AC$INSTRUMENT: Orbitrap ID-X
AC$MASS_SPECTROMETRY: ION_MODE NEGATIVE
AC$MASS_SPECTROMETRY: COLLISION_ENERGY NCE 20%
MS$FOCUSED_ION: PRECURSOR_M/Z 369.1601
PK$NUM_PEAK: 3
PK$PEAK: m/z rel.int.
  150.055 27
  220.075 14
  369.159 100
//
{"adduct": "[M-H]-", "formula": "C24H22N2O2", "fragments": "220.075 C15H10NO-; 150.055 C8H8NO2-", "class": "Indoles and derivatives", "groups": "amide, methoxy, benzene ring, indole", "smiles": "COc1cccc(C(=O)NCC(c2ccccc2)c2c[nH]c3ccccc23)c1"}
